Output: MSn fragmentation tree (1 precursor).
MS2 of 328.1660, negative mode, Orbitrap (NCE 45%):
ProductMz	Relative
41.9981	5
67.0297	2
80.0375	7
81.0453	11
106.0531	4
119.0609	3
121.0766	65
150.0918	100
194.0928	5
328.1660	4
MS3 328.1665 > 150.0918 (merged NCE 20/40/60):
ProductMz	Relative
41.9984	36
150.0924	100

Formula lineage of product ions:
C18H22N3O3- -(C9H10N2O2)-> C9H12NO-
Question: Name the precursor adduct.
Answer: [M-H]-
Question: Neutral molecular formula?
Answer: C18H23N3O3
Question: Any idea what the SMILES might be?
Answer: Cn1cncc1C1CN(C(=O)C2CC3C=CC2CC3)CC1C(=O)O
